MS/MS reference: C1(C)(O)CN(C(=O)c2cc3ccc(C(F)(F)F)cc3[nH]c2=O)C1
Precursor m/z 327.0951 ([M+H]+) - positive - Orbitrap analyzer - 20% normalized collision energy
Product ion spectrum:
peakList = [(70.0650, 0.077), (88.0756, 0.100), (240.0274, 0.053), (258.0370, 0.733), (309.0844, 0.036), (327.0948, 1.000)]
